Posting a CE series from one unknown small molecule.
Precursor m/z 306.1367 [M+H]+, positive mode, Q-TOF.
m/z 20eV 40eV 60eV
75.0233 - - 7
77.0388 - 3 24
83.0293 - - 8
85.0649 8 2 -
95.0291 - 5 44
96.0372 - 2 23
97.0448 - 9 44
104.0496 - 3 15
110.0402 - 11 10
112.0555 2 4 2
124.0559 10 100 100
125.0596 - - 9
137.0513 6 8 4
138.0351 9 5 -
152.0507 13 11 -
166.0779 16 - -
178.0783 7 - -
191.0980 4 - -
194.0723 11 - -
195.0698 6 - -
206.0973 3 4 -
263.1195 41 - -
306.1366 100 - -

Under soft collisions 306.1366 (C14H17FN5O2+) leads; under hard collisions 124.0559 (C7H7FN+) leads.
{"fragments": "152.0507 C8H7FNO+, 124.0559 C7H7FN+, 110.0402 C6H5FN+, 104.0496 C7H6N+, 97.0448 C6H6F+, 96.0372 C6H5F+, 95.0291 C6H4F+, 77.0388 C6H5+", "formula": "C14H16FN5O2", "smiles": "O=C(Cn1nnnc1C1CCOCC1)Nc1cccc(F)c1"}
